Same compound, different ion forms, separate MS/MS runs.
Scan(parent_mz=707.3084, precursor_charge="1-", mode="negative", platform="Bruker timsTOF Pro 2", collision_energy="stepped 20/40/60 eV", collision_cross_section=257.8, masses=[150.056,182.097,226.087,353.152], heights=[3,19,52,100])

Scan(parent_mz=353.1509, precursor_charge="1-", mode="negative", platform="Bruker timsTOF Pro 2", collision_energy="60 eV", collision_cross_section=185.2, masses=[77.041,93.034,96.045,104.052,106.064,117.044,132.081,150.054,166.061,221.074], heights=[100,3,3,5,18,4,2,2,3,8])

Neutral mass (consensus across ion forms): 354.1578 from 707.3084 as [2M-H]-, 354.1582 from 353.1509 as [M-H]-
{"formula": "C20H22N2O4", "fragments": "from the [M-H]- precursor, 117.044 C7H5N2-, 106.064 C7H8N-, 96.045 C5H6NO-, 93.034 C6H5O-, 77.041 C6H5-", "smiles": "CN(c1ccccc1)c1ccccc1C(=O)N1CCOC(CC(=O)O)C1"}
